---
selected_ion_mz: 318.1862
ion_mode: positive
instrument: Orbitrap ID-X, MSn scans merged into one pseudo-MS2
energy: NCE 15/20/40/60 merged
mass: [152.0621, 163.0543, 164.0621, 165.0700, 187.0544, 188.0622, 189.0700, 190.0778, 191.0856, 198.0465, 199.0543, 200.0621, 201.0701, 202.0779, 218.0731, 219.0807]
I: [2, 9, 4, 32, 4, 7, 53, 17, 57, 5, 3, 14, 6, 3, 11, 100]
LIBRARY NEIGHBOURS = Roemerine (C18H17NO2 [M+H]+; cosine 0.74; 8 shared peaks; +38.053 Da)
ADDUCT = [M+H]+
FORMULA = C22H23NO
CLASS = Indanones
GROUPS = ketone, secondary amine, benzene ring
SMILES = O=C1C(=Cc2ccccc2)C(NC2CCCCC2)c2ccccc21
NAME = (E/Z)-BCI
